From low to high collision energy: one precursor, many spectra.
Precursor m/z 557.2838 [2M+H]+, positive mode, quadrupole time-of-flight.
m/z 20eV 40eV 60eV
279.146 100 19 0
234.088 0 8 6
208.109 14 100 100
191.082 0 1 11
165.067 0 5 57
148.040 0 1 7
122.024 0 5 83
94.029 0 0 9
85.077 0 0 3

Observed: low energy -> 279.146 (C13H19N4O3+) base peak; high energy -> 208.109 (C10H14N3O2+) base peak.
{"fragments": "279.146 C13H19N4O3+; 208.109 C10H14N3O2+; 191.082 C10H11N2O2+; 165.067 C8H9N2O2+; 122.024 C6H4NO2+", "formula": "C13H18N4O3", "smiles": "CCNC(=O)N1CCN(C(=O)c2cc[nH]c(=O)c2)CC1", "name": "N-ethyl-4-(2-oxo-1,2-dihydropyridine-4-carbonyl)piperazine-1-carboxamide"}
